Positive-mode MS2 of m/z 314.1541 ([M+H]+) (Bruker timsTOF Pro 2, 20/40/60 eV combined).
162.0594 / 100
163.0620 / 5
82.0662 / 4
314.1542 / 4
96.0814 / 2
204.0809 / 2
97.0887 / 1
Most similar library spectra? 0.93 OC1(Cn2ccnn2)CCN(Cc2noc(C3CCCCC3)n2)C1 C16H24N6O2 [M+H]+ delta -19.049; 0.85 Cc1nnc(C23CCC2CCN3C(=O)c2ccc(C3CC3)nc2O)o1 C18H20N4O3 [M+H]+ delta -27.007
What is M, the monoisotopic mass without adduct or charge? 313.1460
Candidate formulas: C14H23N3O3S (+2.6 ppm), C17H19F4N (+4.7 ppm), C12H20FN7S (-5.3 ppm), C11H27N3O3S2 (-8.2 ppm), C11H19N7O4 (-9.7 ppm); 32 CHNOPSFCl formulas within 10 ppm
Deduce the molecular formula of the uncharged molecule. C14H23N3O3S
Resolved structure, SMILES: CC1CN(Cc2noc(C3CCCCC3)n2)CCS1(=O)=O
